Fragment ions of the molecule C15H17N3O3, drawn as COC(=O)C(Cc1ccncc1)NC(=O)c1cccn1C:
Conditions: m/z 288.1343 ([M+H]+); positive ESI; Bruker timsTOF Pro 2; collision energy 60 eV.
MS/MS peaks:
[164.0713:0.08]
[136.0765:0.03]
[120.0450:0.07]
[108.0447:0.05]
[106.0658:0.08]
[104.0502:1.00]
[79.0424:0.03]
[78.0348:0.05]
[77.0395:0.03]
CCS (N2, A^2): 170.6
